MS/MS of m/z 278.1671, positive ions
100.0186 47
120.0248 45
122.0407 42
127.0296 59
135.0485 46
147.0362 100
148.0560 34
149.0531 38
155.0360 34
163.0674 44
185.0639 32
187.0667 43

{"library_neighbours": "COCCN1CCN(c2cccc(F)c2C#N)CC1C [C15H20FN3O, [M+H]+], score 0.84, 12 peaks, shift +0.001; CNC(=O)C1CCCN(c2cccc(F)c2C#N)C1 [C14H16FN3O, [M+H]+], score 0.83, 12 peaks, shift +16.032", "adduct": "[M+H]+", "candidate_formulas": "C17H24ClN (+0.3 ppm), C15H20FN3O (+2.8 ppm), C14H25ClFNO (-3.8 ppm), C18H19N3 (+6.9 ppm), C12H24FN3OS (-9.3 ppm); 11 CHNOPSFCl formulas within 10 ppm", "formula": "C15H20FN3O", "groups": "alcohol; tertiary amine; aniline nitrogen; nitrile; benzene ring; piperazine; aryl fluoride", "smiles": "CC(O)CN1CCN(c2cccc(F)c2C#N)CC1C", "instrument": "Bruker timsTOF Pro 2", "collision_energy": "60 eV", "ccs": "163.1"}
